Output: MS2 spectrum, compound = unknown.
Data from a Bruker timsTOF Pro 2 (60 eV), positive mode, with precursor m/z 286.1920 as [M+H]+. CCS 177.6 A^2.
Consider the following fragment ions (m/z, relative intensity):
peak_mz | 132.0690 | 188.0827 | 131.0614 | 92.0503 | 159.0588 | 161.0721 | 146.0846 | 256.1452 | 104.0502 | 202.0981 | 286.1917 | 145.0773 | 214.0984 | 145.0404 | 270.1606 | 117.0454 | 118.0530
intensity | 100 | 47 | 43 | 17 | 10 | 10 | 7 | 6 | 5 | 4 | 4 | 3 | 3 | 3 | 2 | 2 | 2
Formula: C17H23N3O
Smiles: CC1CCN(C(=O)c2ccc3c(c2)ncn3C)CC1(C)C
Name: 1-methyl-5-(3,3,4-trimethylpiperidine-1-carbonyl)-1H-1,3-benzodiazole
